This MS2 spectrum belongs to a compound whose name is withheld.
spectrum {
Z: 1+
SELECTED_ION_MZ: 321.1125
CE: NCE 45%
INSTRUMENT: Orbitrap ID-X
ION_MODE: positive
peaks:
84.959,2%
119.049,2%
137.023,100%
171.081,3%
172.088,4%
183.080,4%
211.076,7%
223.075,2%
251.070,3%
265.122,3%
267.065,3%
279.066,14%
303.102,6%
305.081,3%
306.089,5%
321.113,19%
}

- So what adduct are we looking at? [M+H]+
- Monoisotopic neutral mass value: 320.1049
- Formula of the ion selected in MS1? C20H17O4+
- What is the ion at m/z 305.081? C19H13O4+
- Molecular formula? C20H16O4
- Chemical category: Phenylpropanoids and polyketides > Isoflavonoids > Pyranoisoflavonoids
- What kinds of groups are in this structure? phenol, benzene ring
- Which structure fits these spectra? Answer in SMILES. CC1(C)C=Cc2cc(-c3coc4cc(O)ccc4c3=O)ccc2O1
- Common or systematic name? Corylin
